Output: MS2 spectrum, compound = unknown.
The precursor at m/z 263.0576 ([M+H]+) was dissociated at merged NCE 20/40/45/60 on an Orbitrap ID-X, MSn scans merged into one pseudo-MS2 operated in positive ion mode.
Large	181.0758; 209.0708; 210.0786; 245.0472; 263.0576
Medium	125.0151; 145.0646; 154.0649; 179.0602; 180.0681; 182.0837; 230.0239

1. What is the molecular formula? C13H11ClN2O2
2. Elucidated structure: Cc1c(Cl)cccc1Nc1ncccc1C(=O)O
3. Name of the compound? Clonixin
